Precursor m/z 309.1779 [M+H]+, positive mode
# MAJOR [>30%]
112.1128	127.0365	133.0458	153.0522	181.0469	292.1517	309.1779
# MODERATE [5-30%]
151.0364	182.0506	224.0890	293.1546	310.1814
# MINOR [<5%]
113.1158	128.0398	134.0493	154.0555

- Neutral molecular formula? C17H22F2N2O
- Write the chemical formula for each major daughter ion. 292.1517 C17H20F2NO+; 224.0890 C12H12F2NO+; 181.0469 C10H7F2O+; 153.0522 C9H7F2+; 151.0364 C9H5F2+; 127.0365 C7H5F2+; 112.1128 C7H14N+
- What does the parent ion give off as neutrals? H3N (ammonia) to 292.1517
- SMILES: CC(N)C1CCCN(C(=O)C2CC2c2cc(F)ccc2F)C1
- Which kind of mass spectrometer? Bruker timsTOF Pro 2
- Energy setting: stepped 20/40/60 eV
- Collision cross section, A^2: 174.4
